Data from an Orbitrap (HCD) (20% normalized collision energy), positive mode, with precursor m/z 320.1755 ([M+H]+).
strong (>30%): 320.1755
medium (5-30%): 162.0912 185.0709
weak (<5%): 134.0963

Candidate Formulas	C20H21N3O (-0.7 ppm), C12H23ClFN7 (-1.6 ppm), C15H21F4N3 (+3.3 ppm), C8H24F2N7O2P (-4.7 ppm); 11 CHNOPSFCl formulas within 5 ppm
Formula	C20H21N3O
Fragments	185.0709 C11H9N2O+; 162.0912 C10H12NO+
Groups	amide; benzene ring; pyrazole
Smiles	Cc1ccc(N(C)C(=O)c2cnn(-c3ccccc3)c2C)c(C)c1
